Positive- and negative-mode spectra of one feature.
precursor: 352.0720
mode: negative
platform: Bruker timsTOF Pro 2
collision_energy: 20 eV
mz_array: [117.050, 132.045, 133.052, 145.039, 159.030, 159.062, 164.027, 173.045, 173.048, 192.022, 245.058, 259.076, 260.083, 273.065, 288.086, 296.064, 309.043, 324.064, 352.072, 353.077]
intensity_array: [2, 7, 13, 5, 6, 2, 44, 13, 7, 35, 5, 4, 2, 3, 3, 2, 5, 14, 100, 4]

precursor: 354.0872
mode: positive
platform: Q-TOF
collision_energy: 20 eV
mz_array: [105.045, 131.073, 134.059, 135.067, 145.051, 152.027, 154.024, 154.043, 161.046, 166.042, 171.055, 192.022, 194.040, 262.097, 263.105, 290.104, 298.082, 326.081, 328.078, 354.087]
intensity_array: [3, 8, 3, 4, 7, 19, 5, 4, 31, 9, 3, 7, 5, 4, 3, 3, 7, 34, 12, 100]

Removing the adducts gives 353.0793 from 352.0720 as [M-H]-; 353.0799 from 354.0872 as [M+H]+.
FORMULA: C16H12ClN7O
FRAGMENTS: from the [M-H]- precursor, 159.030 C7H3N4O-; 133.052 C6H5N4-
SMILES: Cc1c(C(=O)Nc2ccc3[nH]nnc3c2)nnn1-c1ccccc1Cl
NAME: N-(1H-1,2,3-benzotriazol-5-yl)-1-(2-chlorophenyl)-5-methyl-1H-1,2,3-triazole-4-carboxamide
